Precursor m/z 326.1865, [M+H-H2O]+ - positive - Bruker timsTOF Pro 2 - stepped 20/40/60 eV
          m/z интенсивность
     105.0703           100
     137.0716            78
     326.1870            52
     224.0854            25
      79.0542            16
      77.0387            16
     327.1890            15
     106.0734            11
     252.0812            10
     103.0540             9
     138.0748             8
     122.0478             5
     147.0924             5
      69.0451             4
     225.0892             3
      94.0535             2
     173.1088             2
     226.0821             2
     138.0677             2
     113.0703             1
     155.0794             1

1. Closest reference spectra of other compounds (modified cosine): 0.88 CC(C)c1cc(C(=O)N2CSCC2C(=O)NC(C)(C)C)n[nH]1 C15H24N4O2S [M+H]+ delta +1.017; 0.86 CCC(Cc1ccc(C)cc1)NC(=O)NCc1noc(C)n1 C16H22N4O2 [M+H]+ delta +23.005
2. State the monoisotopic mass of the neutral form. 343.1896
3. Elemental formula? C19H25N3O3
4. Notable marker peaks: 77.0387 = phenyl
5. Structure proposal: N(C(=O)COCc1ccccc1C)C1CC(Cn2cccn2)CC1O
6. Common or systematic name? rac-N-[(1R,2R)-2-hydroxy-4-[(1H-pyrazol-1-yl)methyl]cyclopentyl]-2-[(2-methylphenyl)methoxy]acetamide
